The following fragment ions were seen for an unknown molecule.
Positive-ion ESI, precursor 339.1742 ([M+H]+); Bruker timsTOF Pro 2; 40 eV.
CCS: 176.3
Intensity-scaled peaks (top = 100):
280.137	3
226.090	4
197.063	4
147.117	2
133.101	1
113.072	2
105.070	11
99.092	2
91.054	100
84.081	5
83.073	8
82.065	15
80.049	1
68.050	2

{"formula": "C17H26N2O3S", "smiles": "O=S(=O)(c1ccccc1C(C)(C)C)N1CCC(NC(C)=O)CC1"}
